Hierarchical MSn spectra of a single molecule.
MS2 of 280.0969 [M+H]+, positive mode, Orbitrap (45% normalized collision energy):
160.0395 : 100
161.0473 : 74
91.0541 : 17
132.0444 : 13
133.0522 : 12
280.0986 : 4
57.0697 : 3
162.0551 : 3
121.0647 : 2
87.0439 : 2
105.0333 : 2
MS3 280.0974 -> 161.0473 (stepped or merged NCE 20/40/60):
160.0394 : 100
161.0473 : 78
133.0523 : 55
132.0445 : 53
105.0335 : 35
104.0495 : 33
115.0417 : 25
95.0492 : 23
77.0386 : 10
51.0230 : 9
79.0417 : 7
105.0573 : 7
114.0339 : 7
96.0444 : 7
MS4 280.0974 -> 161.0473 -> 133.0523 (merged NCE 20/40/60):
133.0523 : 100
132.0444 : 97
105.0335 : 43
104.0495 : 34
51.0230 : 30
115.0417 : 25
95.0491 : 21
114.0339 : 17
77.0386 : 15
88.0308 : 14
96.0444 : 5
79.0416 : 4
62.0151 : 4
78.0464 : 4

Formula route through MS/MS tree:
C17H14NO3+ -(C8H7O)-> C9H7NO2+ -(CO)-> C8H7NO+
formula	C17H13NO3
smiles	O=C(COc1cccc2c(=O)[nH]ccc12)c1ccccc1
